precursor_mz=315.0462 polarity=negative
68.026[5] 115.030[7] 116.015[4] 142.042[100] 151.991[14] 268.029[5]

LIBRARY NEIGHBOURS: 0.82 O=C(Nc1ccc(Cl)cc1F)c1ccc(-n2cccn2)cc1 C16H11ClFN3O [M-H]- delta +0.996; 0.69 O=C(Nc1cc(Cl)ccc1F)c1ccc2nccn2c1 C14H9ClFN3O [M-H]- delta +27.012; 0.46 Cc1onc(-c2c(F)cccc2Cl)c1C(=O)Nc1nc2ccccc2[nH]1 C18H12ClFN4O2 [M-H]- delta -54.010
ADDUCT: [M-H]-
FORMULA: C15H10ClFN4O
FRAGMENTS: 151.991 C7H3ClNO-; 142.042 C8H4N3-; 116.015 C7H2NO-; 68.026 C2H2N3-
SMILES: O=C(Nc1ccc(Cl)cc1F)c1ccc(-n2cncn2)cc1
INSTRUMENT: Bruker timsTOF Pro 2
COLLISION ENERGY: 60 eV
CCS: 171.2
